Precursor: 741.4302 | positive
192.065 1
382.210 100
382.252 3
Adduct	[2M+Na]+
Formula	C20H29N3O3
Rdbe	8
Smiles	O=C(CN1CCCCC(O)C1=O)NCc1ccccc1N1CCCCC1
Instrument	Bruker timsTOF Pro 2
Collision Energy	20/40/60 eV combined
Ccs	271.5
